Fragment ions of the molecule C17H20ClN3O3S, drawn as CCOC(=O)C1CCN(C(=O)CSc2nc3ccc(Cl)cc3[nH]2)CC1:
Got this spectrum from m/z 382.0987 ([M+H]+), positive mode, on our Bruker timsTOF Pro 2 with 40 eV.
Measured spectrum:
224.9889 : 87 / 196.9939 : 100 / 182.9784 : 8 / 170.1182 : 7 / 158.1181 : 25 / 156.1028 : 4 / 153.0219 : 17 / 142.0867 : 3 / 112.0762 : 23 / 84.0814 : 8 / 82.0658 : 10
